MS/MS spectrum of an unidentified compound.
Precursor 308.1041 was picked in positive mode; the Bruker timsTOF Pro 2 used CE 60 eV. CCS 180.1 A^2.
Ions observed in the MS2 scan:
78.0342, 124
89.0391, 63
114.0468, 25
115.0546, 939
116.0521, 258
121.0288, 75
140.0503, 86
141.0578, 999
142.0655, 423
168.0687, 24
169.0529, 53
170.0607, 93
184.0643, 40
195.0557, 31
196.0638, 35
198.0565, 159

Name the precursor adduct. [M+H]+. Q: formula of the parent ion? C17H14N3O3+. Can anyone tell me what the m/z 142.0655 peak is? C10H8N+. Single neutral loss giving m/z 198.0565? C5H6N2O. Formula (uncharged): C17H13N3O3. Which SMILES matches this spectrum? O=C(Nc1cnccc1O)c1ccc(Oc2cccnc2)cc1.
